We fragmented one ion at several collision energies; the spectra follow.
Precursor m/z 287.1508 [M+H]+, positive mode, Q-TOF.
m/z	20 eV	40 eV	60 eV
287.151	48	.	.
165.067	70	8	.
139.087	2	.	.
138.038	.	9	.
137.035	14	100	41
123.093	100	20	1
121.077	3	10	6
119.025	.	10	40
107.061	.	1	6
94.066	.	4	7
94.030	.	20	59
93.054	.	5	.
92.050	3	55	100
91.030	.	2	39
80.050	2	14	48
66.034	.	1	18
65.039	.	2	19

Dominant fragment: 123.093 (C7H11N2+) at low energy, 92.050 (C6H6N+) at high energy.
Write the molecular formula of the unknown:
C15H18N4O2
Structure, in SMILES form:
CCOc1cccc(NC(=O)N(C)Cc2ccncc2)n1
Name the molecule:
3-(6-ethoxypyridin-2-yl)-1-methyl-1-[(pyridin-4-yl)methyl]urea
